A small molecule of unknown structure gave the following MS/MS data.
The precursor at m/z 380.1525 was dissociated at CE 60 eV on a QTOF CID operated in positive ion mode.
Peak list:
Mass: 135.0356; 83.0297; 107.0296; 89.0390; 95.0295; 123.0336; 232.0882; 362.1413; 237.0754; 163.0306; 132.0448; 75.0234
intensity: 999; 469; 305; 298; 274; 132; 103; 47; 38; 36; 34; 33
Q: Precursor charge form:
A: [M+H]+
Q: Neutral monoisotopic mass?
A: 379.1445
Q: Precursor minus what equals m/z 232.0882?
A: C8H8N2O
Q: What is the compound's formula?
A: C20H18FN5O2
Q: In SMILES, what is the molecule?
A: CCCc1nc(C(=O)Nc2cccc3c2C(=O)NC3)nn1-c1ccccc1F
